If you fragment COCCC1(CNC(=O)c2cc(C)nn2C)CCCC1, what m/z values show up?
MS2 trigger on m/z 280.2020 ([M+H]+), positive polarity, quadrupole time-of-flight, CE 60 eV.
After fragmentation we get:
abundant (>30%): [123.056; 97.077]
less abundant (5-30%): [108.056; 82.053; 81.070; 81.045; 79.055; 67.055]
low abundance (<5%): [140.082; 138.067; 96.069; 95.061; 82.029; 77.039; 70.066; 65.039]
